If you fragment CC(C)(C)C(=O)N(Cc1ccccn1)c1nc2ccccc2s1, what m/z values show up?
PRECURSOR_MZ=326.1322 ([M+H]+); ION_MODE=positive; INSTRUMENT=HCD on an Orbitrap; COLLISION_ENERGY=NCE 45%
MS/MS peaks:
57.070:999[C4H9+] 92.049:355[C6H6N+] 93.057:631[C6H7N+] 136.021:248[C7H6NS+] 225.048:810[C13H9N2S+] 241.067:861 252.059:406[C14H10N3S+] 326.133:234[C18H20N3OS+]
